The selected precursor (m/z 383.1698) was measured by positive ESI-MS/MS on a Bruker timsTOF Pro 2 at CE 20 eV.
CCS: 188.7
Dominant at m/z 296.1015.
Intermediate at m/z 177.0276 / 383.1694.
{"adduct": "[M+H]+", "neutral_mass": "382.1617", "formula": "C18H21F3N4O2", "precursor_ion": "C18H22F3N4O2+", "fragments": "296.1015 C14H13F3N3O+, 177.0276 C6H4F3N2O+", "neutral_losses": "C4H9NO (morpholine) to 296.1015", "groups": "amide; tertiary amine; benzene ring; morpholine; pyrazole; trifluoromethyl", "smiles": "O=C(NCC(c1ccccc1)N1CCOCC1)c1cnn(CC(F)(F)F)c1"}
